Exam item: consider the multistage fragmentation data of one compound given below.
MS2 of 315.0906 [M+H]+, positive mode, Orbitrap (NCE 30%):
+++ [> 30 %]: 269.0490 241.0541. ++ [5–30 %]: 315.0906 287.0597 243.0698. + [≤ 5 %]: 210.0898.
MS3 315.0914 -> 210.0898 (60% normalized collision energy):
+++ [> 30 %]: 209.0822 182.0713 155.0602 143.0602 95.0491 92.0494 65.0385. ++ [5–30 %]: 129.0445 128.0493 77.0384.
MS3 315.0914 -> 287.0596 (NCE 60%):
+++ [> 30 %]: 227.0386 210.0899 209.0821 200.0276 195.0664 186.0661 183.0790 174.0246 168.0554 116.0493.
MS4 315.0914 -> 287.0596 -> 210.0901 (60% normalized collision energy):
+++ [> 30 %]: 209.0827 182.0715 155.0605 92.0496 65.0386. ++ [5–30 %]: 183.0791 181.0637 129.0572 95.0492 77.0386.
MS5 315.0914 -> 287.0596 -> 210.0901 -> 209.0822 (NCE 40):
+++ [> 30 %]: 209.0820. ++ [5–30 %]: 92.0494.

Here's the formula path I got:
C15H15N4O2S+ -(C2H4)-> C13H11N4O2S+
1. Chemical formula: C15H14N4O2S
2. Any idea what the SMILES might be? CCOC(=O)CSc1ncnc2c1cnn2-c1ccccc1
